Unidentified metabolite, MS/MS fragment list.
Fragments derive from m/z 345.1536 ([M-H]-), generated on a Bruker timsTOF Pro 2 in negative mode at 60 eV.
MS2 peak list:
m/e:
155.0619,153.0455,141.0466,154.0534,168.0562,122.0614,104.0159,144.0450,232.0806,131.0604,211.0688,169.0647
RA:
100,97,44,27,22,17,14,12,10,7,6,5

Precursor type [M-H]-; M(neutral) = 345.1536 + 1.0073 = 346.1609 Da.
Elemental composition C18H20F2N4O (+1.0 ppm, RDBE 10), picked from 58 formulas within 10 ppm.
Interpretation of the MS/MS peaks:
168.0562 C10H6N3-, loss of C8H13F2NO
155.0619 C10H7N2-, loss of C8H12F2N2O
154.0534 C10H6N2-, loss of C8H13F2N2O
153.0455 C10H5N2-, loss of C8H14F2N2O
122.0614 C7H8NO-, loss of C11H11F2N3
Which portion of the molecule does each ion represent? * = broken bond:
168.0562 *Nc1cnn(-c2ccccc2C)c1*
155.0619 *c1cnn(-c2ccccc2C)c1*
154.0534 *c1cnn(-c2ccccc2C)c1*
153.0455 *c1cnn(-c2ccccc2C)c1*
Spectrum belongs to rac-3-[(1R,5R)-bicyclo[3.1.0]hexan-1-yl]-1-[5-(difluoromethyl)-1-(2-methylphenyl)-1H-pyrazol-4-yl]urea (C18H20F2N4O); structure given as Cc1ccccc1-n1ncc(NC(=O)NC23CCCC2C3)c1C(F)F.
